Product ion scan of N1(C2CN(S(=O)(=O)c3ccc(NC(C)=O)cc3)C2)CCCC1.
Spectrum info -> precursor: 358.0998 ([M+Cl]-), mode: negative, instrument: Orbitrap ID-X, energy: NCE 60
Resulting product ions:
133.053 [76] 149.047 [100] 197.014 [50] 225.033 [51] 322.123 [21]
